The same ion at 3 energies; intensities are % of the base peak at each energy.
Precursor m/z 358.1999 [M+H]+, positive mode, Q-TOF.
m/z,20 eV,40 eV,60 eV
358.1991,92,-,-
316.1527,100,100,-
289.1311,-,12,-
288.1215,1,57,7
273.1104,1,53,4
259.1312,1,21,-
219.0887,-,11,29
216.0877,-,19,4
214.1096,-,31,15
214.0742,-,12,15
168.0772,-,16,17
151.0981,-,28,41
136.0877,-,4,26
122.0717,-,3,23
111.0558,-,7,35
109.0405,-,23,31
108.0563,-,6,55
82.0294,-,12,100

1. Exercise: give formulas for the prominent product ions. 316.1527 C14H18N7O2+, 288.1215 C12H14N7O2+, 259.1312 C12H15N6O+, 219.0887 C10H11N4O2+, 168.0772 C7H10N3O2+, 151.0981 C7H11N4+, 136.0877 C7H10N3+, 122.0717 C6H8N3+
2. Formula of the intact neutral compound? C17H23N7O2
3. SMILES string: CC(C)n1cnnc1C1CCN(c2c(C#N)c(=O)n(C)c(=O)n2C)CC1
